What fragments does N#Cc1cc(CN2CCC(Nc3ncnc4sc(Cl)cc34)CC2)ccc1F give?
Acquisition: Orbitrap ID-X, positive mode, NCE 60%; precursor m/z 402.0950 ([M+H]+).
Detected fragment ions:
peak	mass	Int.	Ion
1	55.054	4	C4H7+
2	134.040	100	C8H5FN+
3	185.989	2	C6H5ClN3S+
4	217.114	6	C13H14FN2+
5	224.005	4	C9H7ClN3S+
